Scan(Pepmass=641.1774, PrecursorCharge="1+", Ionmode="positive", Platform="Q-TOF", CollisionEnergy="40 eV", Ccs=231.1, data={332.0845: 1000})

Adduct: [2M+Na]+
Formula: C17H15N3OS
Rdbe: 12
